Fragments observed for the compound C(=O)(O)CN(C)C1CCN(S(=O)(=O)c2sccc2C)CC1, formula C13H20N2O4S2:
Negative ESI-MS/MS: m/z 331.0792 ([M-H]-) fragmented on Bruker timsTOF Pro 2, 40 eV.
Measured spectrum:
77.965:75[NO2S-] 97.012:681[C5H5S-] 142.087:24[C7H12NO2-] 160.974:999[C5H5O2S2-] 175.985:631[C5H6NO2S2-] 244.048:64[C10H14NO2S2-] 273.074:50[C11H17N2O2S2-] 287.090:108[C12H19N2O2S2-]
